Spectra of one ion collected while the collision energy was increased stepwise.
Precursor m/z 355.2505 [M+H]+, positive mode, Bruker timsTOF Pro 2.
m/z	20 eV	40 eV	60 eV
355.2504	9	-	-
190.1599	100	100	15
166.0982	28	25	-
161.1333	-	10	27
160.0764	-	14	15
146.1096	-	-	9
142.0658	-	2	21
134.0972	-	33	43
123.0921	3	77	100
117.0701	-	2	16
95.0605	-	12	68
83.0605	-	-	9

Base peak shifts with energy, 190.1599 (C13H20N+) first, then 123.0921 (C7H11N2+) at the top of the ramp.
formula: C21H30N4O
smiles: Cc1cc(CC(C)NC(=O)N2CCc3ccc(C(C)(C)C)cc3C2)n[nH]1
